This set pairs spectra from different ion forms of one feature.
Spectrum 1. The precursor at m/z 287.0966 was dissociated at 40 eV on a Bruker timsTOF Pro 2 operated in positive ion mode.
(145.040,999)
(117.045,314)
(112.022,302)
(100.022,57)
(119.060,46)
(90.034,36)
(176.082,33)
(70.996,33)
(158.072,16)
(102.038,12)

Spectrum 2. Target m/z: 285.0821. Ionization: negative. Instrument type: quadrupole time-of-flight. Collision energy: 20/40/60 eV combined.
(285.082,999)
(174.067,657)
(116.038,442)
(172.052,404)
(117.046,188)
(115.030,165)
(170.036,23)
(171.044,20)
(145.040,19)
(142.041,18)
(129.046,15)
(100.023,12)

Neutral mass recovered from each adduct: 286.0893 from 287.0966 as [M+H]+, 286.0894 from 285.0821 as [M-H]-.
Formula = C14H14N4OS
Fragments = from the [M-H]- precursor, 174.067 C9H8N3O-, 172.052 C9H6N3O-, 117.046 C7H5N2-, 116.038 C7H4N2-, 115.030 C7H3N2-
Name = N-methyl-N-[(2-methyl-1,3-thiazol-5-yl)methyl]-1H-1,3-benzodiazole-5-carboxamide
Smiles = Cc1ncc(CN(C)C(=O)c2ccc3[nH]cnc3c2)s1
